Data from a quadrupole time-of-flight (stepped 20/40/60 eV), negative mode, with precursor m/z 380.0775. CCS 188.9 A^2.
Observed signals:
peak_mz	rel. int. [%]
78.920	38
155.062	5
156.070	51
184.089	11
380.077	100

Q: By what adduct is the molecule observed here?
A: [M-H]-
Q: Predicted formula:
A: C20H20BrN3
Q: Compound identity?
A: {[1-(3-bromophenyl)cyclopropyl]methyl}[(1H-imidazol-2-yl)(phenyl)methyl]amine
Q: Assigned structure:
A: Brc1cccc(C2(CNC(c3ccccc3)c3ncc[nH]3)CC2)c1
